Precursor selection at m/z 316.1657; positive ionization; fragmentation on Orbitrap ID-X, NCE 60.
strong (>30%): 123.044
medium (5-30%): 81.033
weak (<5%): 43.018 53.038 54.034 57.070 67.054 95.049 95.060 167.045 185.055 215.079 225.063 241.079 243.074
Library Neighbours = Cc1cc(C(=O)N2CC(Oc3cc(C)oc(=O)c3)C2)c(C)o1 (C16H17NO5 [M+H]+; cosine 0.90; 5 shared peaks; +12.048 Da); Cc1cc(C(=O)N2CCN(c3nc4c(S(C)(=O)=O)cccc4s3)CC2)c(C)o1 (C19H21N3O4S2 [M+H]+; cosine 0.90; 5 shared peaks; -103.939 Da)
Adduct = [M+H]+
Neutral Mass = 315.1583
Formula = C17H21N3O3
Precursor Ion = C17H22N3O3+
Fragments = 123.044 C7H7O2+, 95.060 C5H7N2+, 81.033 C5H5O+, 43.018 C2H3O+
Smiles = Cc1ccc(OC2CCCN(C(=O)c3cc(C)oc3C)C2)nn1
